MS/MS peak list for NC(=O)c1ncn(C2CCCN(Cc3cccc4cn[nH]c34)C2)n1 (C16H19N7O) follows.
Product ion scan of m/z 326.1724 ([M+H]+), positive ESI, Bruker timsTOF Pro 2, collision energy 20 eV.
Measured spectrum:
mz | rel. int. | label
:-: | :-: | :-:
84.082 | 3 | C5H10N+
131.061 | 100 | C8H7N2+
196.120 | 11 | C8H14N5O+
214.135 | 8 | C13H16N3+
326.173 | 90 | C16H20N7O+
Collision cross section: 172.7
